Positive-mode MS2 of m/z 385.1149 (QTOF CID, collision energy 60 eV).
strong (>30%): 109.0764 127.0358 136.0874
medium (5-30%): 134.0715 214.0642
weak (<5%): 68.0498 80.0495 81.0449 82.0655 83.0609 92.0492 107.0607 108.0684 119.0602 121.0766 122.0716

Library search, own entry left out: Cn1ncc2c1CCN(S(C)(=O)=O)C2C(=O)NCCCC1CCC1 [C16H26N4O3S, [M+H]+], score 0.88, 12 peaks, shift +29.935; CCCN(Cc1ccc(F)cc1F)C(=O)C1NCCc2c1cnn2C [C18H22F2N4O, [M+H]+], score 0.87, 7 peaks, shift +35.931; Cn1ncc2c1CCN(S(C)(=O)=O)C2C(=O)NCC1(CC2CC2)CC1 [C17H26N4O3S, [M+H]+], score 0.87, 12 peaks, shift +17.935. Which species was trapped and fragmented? [M+H]+. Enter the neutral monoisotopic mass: 384.1068. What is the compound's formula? C16H18F2N4O3S. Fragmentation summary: 214.0642 C8H12N3O2S+; 136.0874 C7H10N3+; 134.0715 C7H8N3+; 127.0358 C7H5F2+; 109.0764 C6H9N2+; 108.0684 C6H8N2+; 107.0607 C6H7N2+; 80.0495 C5H6N+. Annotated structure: Cn1ncc2c1CCN(S(C)(=O)=O)C2C(=O)NCc1cccc(F)c1F.
